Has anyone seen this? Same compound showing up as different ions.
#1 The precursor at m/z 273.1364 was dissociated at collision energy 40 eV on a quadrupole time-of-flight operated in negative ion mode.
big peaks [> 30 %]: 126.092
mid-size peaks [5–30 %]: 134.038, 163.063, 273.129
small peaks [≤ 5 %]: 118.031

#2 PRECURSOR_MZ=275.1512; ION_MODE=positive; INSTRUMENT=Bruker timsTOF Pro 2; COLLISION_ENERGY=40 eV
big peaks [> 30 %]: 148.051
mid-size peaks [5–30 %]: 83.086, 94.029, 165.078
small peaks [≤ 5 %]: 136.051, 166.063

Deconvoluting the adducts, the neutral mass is 274.1437 from 273.1364 as [M-H]-; 274.1439 from 275.1512 as [M+H]+.
1. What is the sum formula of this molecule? C14H18N4O2
2. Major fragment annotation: from the [M+H]+ precursor, 165.078 C7H9N4O+, 148.051 C7H6N3O+, 83.086 C6H11+
3. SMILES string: O=C(NCc1nc(-c2ccco2)n[nH]1)C1CCCCC1
